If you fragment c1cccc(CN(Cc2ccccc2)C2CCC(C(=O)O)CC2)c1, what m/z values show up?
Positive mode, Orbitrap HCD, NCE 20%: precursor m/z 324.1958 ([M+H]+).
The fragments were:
strong (>30%): 91.0538 [C7H7+] 324.1958 [C21H26NO2+]
medium (5-30%): 114.0910 [C6H12NO+] 135.0436 [C8H7O2+] 181.1010 [C14H13+] 198.1275 [C14H16N+] 232.1334 [C14H18NO2+]
